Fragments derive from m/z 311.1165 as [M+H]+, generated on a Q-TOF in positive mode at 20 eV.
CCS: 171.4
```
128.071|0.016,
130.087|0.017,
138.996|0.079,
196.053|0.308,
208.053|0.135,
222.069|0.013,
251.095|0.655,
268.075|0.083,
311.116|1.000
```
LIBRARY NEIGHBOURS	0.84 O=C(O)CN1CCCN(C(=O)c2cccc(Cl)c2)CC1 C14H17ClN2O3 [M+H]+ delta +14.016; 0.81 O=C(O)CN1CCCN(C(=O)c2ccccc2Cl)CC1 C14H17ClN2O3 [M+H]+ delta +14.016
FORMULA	C15H19ClN2O3
NEUTRAL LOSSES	C2H4O2 (acetic acid) to 251.095
SMILES	O=C(O)CCN1CCCN(C(=O)c2cccc(Cl)c2)CC1
